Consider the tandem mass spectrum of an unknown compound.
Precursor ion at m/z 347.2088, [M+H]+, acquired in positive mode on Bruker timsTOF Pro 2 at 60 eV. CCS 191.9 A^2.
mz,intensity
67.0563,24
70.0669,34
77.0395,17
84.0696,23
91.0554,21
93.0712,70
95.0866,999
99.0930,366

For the [M+H]+ case the neutral comes to 347.2088 - 1.0073 = 346.2015 Da.
Formula: C18H26N4O3, +3.0 ppm, RDBE 8 (one of 26 candidates at 10 ppm).
Annotated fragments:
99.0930 C5H11N2+, loss of C13H16N2O3
95.0866 C7H11+, loss of C11H16N4O3
93.0712 C7H9+, loss of C11H18N4O3
70.0669 C4H8N+, loss of C14H19N3O3
Annotated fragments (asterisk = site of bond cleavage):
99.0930 *CN1CCN(*)CC1
95.0866 *C1CC2CCC1C2
93.0712 *C1CC2CCC1C2
Identified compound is 2-(4-{bicyclo[2.2.1]heptane-2-carbonyl}piperazin-1-yl)-N-(5-methyl-1,2-oxazol-3-yl)acetamide; C18H26N4O3; Cc1cc(NC(=O)CN2CCN(C(=O)C3CC4CCC3C4)CC2)no1
